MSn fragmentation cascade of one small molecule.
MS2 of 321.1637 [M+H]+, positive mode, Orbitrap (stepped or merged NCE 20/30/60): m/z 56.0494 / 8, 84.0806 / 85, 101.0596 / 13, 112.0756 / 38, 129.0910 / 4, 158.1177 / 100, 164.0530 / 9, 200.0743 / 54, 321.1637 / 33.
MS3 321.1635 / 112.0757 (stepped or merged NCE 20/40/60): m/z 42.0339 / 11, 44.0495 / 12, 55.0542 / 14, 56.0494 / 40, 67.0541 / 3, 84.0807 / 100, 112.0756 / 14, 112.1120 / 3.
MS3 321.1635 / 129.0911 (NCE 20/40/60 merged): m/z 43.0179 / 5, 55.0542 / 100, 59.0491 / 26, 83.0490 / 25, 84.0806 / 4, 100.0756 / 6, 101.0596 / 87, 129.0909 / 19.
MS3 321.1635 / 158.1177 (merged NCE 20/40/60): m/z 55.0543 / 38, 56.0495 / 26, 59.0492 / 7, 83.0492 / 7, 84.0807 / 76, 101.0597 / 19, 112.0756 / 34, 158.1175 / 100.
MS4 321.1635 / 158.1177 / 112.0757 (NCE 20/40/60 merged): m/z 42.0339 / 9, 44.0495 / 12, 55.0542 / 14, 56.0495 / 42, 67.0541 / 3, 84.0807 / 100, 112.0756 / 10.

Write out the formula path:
C17H25N2O2S+, minus C11H15NOS gives C6H10NO+
C17H25N2O2S+, minus C10H12N2S gives C7H13O2+
C17H25N2O2S+, minus C9H9NS gives C8H16NO2+, minus C2H6O gives C6H10NO+
{"formula": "C17H24N2O2S", "smiles": "CCOC(=O)C1CCCN(C(=S)Nc2cc(C)cc(C)c2)C1", "name": "ethyl 1-[(3,5-dimethylanilino)carbothioyl]-3-piperidinecarboxylate"}
